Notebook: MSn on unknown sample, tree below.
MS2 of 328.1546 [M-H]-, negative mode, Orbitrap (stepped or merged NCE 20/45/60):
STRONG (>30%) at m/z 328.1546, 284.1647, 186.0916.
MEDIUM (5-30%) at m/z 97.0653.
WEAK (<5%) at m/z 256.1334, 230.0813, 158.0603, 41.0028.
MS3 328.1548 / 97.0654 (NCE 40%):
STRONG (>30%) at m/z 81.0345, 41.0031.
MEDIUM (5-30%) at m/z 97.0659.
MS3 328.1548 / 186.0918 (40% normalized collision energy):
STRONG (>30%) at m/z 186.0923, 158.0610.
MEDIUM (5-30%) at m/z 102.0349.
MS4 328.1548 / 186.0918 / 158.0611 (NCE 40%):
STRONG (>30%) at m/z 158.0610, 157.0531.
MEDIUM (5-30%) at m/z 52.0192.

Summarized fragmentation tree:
C19H22NO4-, minus C13H13NO3 gives C6H9O-
C19H22NO4-, minus C7H10O3 gives C12H12NO-, minus C2H4 gives C10H8NO-
1. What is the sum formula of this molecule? C19H23NO4
2. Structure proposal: CC(C)(CC(=O)O)CC(=O)Nc1ccc2oc3c(c2c1)CCCC3
